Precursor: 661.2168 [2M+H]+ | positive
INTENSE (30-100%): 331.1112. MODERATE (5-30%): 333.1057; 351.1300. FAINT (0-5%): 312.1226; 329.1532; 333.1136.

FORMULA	C17H18N2O3S
FRAGMENTS	331.1112 C17H19N2O3S+
INSTRUMENT	Bruker timsTOF Pro 2
COLLISION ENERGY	20 eV
CCS	243.8
